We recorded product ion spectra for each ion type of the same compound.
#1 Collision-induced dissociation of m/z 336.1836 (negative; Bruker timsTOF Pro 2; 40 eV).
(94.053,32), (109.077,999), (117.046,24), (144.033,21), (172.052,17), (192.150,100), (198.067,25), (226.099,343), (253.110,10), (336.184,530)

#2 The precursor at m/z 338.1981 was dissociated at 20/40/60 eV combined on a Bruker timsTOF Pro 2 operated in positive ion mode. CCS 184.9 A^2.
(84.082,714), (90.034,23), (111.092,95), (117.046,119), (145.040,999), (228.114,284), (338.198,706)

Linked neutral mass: 337.1909 from 336.1836 as [M-H]-, 337.1908 from 338.1981 as [M+H]+
Top-ranked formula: C19H23N5O. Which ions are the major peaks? from the [M-H]- precursor, 226.099 C13H12N3O-, 192.150 C11H18N3-, 109.077 C6H9N2-, 94.053 C5H6N2-. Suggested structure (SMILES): CC(C)c1nccn1C1CCCN(C(=O)c2c[nH]c3ncccc23)C1.
